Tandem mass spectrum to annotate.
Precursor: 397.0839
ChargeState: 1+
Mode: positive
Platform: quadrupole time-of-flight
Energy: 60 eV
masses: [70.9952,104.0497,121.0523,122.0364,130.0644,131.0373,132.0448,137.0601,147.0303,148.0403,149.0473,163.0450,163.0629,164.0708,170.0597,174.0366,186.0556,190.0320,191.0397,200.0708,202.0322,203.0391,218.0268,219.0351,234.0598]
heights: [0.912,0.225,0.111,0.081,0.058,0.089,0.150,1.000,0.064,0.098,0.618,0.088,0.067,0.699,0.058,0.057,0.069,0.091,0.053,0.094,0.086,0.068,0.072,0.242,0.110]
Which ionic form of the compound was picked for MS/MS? [M+H]+. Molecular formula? C18H15F3N2O3S. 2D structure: COc1cccc(-c2nc(Cn3cc(C(F)(F)F)ccc3=O)cs2)c1OC. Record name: 1-{[2-(2,3-dimethoxyphenyl)-1,3-thiazol-4-yl]methyl}-5-(trifluoromethyl)-1,2-dihydropyridin-2-one.
